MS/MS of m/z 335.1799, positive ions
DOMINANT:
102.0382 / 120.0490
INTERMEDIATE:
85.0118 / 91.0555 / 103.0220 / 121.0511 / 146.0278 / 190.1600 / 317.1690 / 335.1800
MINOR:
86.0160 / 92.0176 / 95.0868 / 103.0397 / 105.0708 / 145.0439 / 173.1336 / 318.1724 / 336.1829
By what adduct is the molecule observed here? [M+H]+. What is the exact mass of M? 334.1715. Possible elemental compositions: C11H26N8S2 (+1.3 ppm), C26H22 (+1.4 ppm), C18H26N2O2S (+3.4 ppm), C17H28ClFO3 (+4.6 ppm); 37 CHNOPSFCl formulas within 10 ppm. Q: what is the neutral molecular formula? C18H26N2O2S. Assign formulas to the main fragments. 120.0490 C4H10NOS+; 103.0220 C4H7OS+; 102.0382 C4H8NS+; 91.0555 C7H7+; 85.0118 C4H5S+. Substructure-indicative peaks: 91.0555 = benzyl/tropylium. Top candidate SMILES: O=C(NCC1(Cc2ccccc2)CCCC1)NC1CCS(=O)C1. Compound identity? 3-[(1-benzylcyclopentyl)methyl]-1-(1-oxo-1lambda4-thiolan-3-yl)urea. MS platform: Bruker timsTOF Pro 2. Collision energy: 20/40/60 eV combined. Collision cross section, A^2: 260.9.
